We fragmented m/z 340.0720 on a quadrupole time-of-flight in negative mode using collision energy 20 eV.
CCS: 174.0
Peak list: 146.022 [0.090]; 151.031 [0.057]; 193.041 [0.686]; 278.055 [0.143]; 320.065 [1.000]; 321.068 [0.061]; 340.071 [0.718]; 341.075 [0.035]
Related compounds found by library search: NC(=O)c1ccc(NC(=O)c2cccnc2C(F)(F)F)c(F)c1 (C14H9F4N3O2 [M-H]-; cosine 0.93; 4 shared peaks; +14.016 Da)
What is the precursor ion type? [M-H]-
Predicted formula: C15H11F4N3O2
Formula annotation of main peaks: 320.065 C15H9F3N3O2-; 278.055 C13H7F3N3O-; 193.041 C9H6FN2O2-; 151.031 C7H4FN2O-; 146.022 C6H3F3N-
Canonical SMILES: CC(=O)Nc1ccc(F)c(NC(=O)c2cccnc2C(F)(F)F)c1
Name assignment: N-(5-acetamido-2-fluorophenyl)-2-(trifluoromethyl)pyridine-3-carboxamide
